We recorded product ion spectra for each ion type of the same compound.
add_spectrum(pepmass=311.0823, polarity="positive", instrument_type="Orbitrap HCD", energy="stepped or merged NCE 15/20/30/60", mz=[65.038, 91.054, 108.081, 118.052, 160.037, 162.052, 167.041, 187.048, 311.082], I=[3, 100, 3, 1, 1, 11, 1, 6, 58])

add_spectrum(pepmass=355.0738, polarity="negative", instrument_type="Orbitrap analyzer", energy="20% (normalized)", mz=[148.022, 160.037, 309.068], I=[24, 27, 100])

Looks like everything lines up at 310.0750 from 311.0823 as [M+H]+; 310.0756 from 355.0738 as [M+HCOO]- neutral.
1. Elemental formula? C15H13F3N2S
2. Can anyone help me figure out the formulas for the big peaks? from the [M+HCOO]- precursor, 309.068 C15H12F3N2S-, 160.037 C7H5F3N-, 148.022 C8H6NS-
3. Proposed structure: FC(F)(F)c1cccc(NC(=S)NCc2ccccc2)c1
